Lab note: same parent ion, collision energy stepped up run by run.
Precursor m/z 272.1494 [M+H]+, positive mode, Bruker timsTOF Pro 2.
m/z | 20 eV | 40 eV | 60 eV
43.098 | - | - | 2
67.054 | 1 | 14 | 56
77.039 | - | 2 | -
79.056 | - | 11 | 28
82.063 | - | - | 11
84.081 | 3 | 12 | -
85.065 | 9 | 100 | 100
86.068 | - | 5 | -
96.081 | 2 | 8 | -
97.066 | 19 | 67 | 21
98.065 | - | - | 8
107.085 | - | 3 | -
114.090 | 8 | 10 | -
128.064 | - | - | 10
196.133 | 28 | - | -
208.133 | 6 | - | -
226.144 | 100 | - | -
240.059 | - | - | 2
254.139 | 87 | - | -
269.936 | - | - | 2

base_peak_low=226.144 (C12H20NO3+); base_peak_high=85.065 (C5H9O+)
formula: C13H21NO5
smiles: O=C(NCC1(C(=O)O)CCOCC1)C1CCCCO1
